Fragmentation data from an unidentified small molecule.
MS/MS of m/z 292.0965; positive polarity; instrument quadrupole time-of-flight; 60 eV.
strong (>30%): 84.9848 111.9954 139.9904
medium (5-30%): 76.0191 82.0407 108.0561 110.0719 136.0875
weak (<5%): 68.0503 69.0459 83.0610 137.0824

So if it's [M+H]+, the molecule itself is 292.0965 - 1.0073 = 291.0892 Da.
Only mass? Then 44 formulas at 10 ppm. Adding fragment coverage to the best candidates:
C10H17N3O5S +1.1 ppm, 100%
C13H14ClN5O +1.8 ppm, 100%
C12H14N5O2P +2.4 ppm, 100%
C11H13N7OS -3.5 ppm, 100%
The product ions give C13H14ClN5O and C10H17N3O5S the same support; formula: C13H14ClN5O (+1.8 ppm, RDBE 9).
Product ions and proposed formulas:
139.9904 C6H3ClNO+, loss of C7H12N4
136.0875 C7H10N3+, loss of C6H5ClN2O
111.9954 C5H3ClN+, loss of C8H12N4O
110.0719 C5H8N3+, loss of C8H7ClN2O
108.0561 C5H6N3+, loss of C8H9ClN2O
82.0407 C3H4N3+, loss of C10H11ClN2O
76.0191 C5H2N+, loss of C8H13ClN4O
Structural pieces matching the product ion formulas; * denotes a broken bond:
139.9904 *C(=O)c1ccncc1Cl
136.0875 *C(C)c1nnc2n1CCC2
111.9954 *c1ccncc1Cl
110.0719 *c1nnc2n1CCC2
Structure: CC(NC(=O)c1ccncc1Cl)c1nnc2n1CCC2 (C13H14ClN5O).
Be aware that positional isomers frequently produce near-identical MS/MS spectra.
